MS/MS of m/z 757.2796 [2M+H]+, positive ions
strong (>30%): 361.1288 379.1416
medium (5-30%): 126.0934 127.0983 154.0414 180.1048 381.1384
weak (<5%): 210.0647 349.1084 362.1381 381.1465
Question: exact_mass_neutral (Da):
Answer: 378.1346
Question: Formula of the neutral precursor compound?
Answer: C19H23ClN2O4
Question: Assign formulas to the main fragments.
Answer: 379.1416 C19H24ClN2O4+; 154.0414 C8H9ClN+
Question: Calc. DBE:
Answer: 9
Question: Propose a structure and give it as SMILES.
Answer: CN1C(=O)CC(C(=O)NC2CCC(C(=O)O)CC2)C1c1cccc(Cl)c1
Question: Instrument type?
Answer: Bruker timsTOF Pro 2
Question: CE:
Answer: 40 eV
Question: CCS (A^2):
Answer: 277.5
